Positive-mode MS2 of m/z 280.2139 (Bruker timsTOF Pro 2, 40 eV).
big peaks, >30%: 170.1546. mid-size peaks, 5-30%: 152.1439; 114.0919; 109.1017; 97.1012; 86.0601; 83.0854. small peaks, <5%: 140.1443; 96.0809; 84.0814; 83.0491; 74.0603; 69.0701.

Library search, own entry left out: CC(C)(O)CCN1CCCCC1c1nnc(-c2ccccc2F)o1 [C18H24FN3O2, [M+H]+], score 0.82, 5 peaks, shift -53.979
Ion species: [M+H]+
Neutral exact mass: 279.2059
MolecularFormula: C14H25N5O
Key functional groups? alcohol, tertiary amine, piperidine
Canonical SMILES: CC(C)(C)C1CCN(Cc2nnnn2C2CC2)CC1O
